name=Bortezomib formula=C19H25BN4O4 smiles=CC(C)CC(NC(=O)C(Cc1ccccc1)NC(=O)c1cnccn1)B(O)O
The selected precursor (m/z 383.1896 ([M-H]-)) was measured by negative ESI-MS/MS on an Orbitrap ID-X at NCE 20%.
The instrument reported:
   Ion m/z I(rel) (%) Annotation
================================
   42.9992          5       BO2-
  223.0739          3
  257.1457          5 C14H18BN2O2-
  322.1231         30
  365.1778        100 C19H22BN4O3-
